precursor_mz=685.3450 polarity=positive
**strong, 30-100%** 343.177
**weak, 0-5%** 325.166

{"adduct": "[2M+H]+", "formula": "C18H22N4O3", "fragments": "343.177 C18H23N4O3+", "smiles": "O=C(CC1(C(=O)O)CCCCCC1)Nc1cccc(-n2ccnn2)c1", "instrument": "Bruker timsTOF Pro 2", "collision_energy": "20 eV", "ccs": "257.9"}
